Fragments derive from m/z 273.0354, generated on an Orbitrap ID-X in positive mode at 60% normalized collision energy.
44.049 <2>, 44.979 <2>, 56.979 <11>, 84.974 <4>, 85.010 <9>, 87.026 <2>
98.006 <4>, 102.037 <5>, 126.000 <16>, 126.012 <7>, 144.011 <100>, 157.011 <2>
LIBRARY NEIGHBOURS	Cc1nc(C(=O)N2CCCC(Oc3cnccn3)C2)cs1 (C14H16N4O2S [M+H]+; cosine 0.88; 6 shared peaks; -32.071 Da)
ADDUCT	[M+H]+
NEUTRAL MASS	272.0289
CANDIDATE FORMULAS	C9H8N2O8 (+0.2 ppm), C11H5FN6S (+0.3 ppm), C12H13ClO3S (+2.7 ppm), C10H12N2O3S2 (-3.0 ppm), C10H6F6O2 (+3.4 ppm); 24 CHNOPSFCl formulas within 5 ppm
FORMULA	C10H12N2O3S2
RDBE	6
NAME	3-(2-Methylthiazole-4-carboxamido)tetrahydrothiophene-3-carboxylic acid
SMILES	C(=O)(NC1(C(=O)O)CCSC1)c1csc(C)n1
